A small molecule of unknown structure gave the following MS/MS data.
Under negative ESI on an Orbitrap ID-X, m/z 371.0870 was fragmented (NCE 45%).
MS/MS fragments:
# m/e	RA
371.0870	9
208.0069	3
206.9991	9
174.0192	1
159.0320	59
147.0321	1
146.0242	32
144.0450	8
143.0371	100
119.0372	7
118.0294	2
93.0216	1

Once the [M-H]- adduct is accounted for, M = 371.0870 + 1.0073 = 372.0943 Da.
Elemental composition C19H17FN2O3S (-0.3 ppm, RDBE 12), picked from 75 formulas within 5 ppm.
Product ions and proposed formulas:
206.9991 C9H5NO3S-, loss of C10H11FN
144.0450 C9H6NO-, loss of C10H10FNO2S
143.0371 C9H5NO-, loss of C10H11FNO2S
So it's O=c1ccc2cc(S(=O)(=O)N3CCc4cc(F)cc(C)c4C3)ccc2[nH]1, which fits C19H17FN2O3S.
